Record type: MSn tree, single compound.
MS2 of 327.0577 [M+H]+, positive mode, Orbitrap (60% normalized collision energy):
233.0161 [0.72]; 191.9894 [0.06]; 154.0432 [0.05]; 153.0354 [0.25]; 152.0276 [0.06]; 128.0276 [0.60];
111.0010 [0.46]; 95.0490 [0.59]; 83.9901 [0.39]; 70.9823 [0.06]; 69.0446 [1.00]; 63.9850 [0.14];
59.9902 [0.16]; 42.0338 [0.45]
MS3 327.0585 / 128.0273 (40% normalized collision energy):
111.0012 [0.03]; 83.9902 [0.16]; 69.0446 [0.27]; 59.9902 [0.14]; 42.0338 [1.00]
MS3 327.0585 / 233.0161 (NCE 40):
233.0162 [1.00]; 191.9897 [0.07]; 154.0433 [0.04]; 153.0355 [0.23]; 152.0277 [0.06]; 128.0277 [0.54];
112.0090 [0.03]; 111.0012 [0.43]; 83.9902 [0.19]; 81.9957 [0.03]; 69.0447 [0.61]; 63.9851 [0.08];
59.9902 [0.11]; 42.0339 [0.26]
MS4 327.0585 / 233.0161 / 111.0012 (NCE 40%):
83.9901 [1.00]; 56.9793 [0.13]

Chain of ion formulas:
C12H15N4O3S2+, minus C6H6O gives C6H9N4O2S2+
formula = C12H14N4O3S2
smiles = Cc1ccc(CNS(=O)(=O)c2c(C)nc3sc(C)nn23)o1
name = 2,6-DIMETHYL-N-[(5-METHYLFURAN-2-YL)METHYL]IMIDAZO[2,1-B][1,3,4]THIADIAZOLE-5-SULFONAMIDE
